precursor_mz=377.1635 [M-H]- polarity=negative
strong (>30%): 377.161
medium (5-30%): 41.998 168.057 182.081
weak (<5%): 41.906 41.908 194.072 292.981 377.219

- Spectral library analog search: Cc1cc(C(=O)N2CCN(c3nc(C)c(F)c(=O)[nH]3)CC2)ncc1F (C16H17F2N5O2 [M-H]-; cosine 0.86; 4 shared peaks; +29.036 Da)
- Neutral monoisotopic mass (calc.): 378.1703
- Which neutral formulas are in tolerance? C10H25ClF2N8O3 (+0.4 ppm), C18H23FN4O4 (+1.2 ppm), C15H27ClF4N2O2 (+2.8 ppm); 41 CHNOPSFCl formulas within 5 ppm
- What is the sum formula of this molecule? C18H23FN4O4
- Major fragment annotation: 41.998 CNO-
- Are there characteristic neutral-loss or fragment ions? 41.998 = cyanate
- What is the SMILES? Cc1nc(N2CCN(C(=O)c3ccc(COC(C)C)o3)CC2)[nH]c(=O)c1F
- Instrument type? Orbitrap ID-X
- Energy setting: NCE 20
